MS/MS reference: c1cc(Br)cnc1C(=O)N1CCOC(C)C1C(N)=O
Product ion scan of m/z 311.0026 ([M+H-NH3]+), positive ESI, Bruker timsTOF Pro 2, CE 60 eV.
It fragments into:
intense (above 30% of base peak): m/z 155.9450
moderate (5-30%): m/z 76.0185, 84.0453, 99.0683
faint (below 5%): m/z 75.0107, 105.9297, 128.9339
